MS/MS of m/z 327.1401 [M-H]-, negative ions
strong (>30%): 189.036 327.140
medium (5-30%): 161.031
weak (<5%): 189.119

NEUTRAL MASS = 328.1470
CANDIDATE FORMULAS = C14H29ClO4S (-0.4 ppm), C16H20N6S (+1.1 ppm), C14H22FN4O2P (+2.9 ppm), C11H26FN4O2PS (-7.4 ppm); 47 CHNOPSFCl formulas within 10 ppm
FORMULA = C16H20N6S
RDBE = 10
SMILES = S(Cc1nnc(C)n1CCC)c1nnc(-c2ccc(C)cc2)[nH]1
INSTRUMENT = Bruker timsTOF Pro 2
COLLISION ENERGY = 20 eV
CCS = 182.5
